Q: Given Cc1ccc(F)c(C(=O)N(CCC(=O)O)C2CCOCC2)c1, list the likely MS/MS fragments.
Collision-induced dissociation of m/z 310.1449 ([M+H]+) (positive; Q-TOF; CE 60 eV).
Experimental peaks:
MZ = [109.045,137.040,83.029,89.038]
abundance = [999,857,311,44]
